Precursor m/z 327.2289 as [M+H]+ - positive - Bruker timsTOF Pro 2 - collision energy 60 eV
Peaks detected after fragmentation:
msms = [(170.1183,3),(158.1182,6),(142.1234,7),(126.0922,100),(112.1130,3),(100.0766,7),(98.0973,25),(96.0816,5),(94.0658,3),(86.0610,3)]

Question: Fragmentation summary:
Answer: 142.1234 C8H16NO+, 126.0922 C7H12NO+, 98.0973 C6H12N+
Question: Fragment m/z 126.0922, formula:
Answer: C7H12NO+
Question: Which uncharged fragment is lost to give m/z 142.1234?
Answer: C9H15NO3
Question: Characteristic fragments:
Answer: 100.0766 = methylene-morpholinium
Question: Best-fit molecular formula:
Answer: C17H30N2O4
Question: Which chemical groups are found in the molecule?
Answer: ester, amide, tertiary amine, piperidine, morpholine
Question: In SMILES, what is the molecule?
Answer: CC1CCCCN1C(=O)COC(=O)CCCCN1CCOCC1
